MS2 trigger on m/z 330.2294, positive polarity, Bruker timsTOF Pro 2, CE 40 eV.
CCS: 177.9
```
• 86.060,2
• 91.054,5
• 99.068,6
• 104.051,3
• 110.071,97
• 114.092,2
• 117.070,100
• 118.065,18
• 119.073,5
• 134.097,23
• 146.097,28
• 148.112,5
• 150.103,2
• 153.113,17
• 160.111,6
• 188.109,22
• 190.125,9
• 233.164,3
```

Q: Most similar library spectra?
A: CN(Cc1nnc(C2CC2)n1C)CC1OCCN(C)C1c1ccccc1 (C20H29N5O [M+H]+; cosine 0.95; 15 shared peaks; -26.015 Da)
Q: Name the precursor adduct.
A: [M+H]+
Q: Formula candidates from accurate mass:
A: C18H27N5O (+1.7 ppm), C16H32N3O2P (-3.3 ppm), C13H27F4N5 (+5.7 ppm); 11 CHNOPSFCl formulas within 10 ppm
Q: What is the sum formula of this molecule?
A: C18H27N5O
Q: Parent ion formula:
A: C18H28N5O+
Q: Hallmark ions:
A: 91.054 = benzyl/tropylium
Q: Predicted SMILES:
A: Cc1nnc(CN(C)CC2OCCN(C)C2c2ccccc2)n1C
